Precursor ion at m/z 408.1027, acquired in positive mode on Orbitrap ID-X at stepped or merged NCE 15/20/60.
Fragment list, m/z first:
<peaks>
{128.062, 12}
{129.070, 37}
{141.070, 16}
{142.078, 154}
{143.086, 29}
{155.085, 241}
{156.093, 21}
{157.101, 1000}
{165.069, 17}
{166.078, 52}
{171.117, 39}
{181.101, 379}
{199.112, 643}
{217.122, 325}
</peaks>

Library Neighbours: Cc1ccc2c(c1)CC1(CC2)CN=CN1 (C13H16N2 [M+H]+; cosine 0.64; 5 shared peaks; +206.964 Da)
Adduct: [M+H]+
Formula: C20H22ClNO4S
Smiles: Cc1ccc2c(c1CCC(=O)O)CCC(NS(=O)(=O)c1ccc(Cl)cc1)C2
Name: terutroban
